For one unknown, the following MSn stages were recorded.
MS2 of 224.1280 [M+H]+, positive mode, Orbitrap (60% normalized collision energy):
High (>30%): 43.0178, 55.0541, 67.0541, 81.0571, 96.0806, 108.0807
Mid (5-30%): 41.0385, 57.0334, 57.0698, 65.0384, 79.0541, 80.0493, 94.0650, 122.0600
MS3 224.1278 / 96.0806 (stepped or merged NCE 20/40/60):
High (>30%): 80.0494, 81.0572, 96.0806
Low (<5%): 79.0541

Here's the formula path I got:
C12H18NO3+, minus C6H8O3 gives C6H10N+
1. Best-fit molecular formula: C12H17NO3
2. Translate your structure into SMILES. C(=O)(O)c1cc(C)n(C2CCOCC2)c1C
